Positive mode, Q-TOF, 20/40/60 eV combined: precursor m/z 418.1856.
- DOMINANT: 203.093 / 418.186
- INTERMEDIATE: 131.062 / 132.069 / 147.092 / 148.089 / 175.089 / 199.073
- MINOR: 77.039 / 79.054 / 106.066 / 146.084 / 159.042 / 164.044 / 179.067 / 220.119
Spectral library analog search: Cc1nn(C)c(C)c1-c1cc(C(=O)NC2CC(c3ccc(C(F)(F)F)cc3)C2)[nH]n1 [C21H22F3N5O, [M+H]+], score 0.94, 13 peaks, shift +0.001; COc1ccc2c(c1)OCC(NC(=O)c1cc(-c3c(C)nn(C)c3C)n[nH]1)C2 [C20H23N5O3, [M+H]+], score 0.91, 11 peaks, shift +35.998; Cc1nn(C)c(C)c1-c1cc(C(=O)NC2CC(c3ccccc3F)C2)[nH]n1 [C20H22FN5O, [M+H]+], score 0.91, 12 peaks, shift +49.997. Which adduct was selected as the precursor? [M+H]+. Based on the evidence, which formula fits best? C21H22F3N5O. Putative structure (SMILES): Cc1nn(C)c(C)c1-c1cc(C(=O)NC2CC(c3cccc(C(F)(F)F)c3)C2)[nH]n1. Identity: 1',3',5'-trimethyl-N-[(1r,3r)-3-[3-(trifluoromethyl)phenyl]cyclobutyl]-1H,1'H-[3,4'-bipyrazole]-5-carboxamide.
